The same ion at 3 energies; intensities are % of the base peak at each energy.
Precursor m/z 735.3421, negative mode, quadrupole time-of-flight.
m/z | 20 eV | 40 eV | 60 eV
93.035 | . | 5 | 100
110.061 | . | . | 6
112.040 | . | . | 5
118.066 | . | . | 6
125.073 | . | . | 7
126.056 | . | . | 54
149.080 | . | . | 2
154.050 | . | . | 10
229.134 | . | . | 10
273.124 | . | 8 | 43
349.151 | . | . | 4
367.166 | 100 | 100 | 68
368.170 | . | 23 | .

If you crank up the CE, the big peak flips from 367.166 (C21H23N2O4-) to 93.035 (C6H5O-).
adduct	[2M-H]-
fragments	367.166 C21H23N2O4-, 273.124 C15H17N2O3-, 229.134 C14H17N2O-, 154.050 C7H8NO3-, 126.056 C6H8NO2-, 93.035 C6H5O-
formula	C21H24N2O4
smiles	O=C(CN1CCCC1C(=O)O)NCc1ccccc1COc1ccccc1
